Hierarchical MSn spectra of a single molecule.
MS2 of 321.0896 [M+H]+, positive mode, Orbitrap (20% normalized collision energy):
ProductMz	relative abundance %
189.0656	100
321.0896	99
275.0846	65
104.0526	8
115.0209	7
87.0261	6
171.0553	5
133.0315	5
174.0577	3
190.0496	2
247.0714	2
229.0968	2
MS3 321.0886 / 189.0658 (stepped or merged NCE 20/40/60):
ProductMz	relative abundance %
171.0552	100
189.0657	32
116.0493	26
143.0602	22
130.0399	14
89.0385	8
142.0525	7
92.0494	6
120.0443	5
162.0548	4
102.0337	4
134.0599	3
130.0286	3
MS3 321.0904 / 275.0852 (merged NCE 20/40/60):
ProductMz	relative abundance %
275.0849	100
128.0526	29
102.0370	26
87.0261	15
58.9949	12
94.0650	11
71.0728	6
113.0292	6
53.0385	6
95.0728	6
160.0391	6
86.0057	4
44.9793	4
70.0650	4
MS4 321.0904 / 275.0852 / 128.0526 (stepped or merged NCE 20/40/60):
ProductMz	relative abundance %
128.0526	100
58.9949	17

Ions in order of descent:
C15H17N2O4S+, minus C5H8O2S gives C10H9N2O2+
C15H17N2O4S+, minus CH2O2 gives C14H15N2O2S+, minus C8H5NO2 gives C6H10NS+
Formula: C15H16N2O4S
Smiles: CC1(C)SC(CN2C(=O)c3ccccc3C2=O)NC1C(=O)O
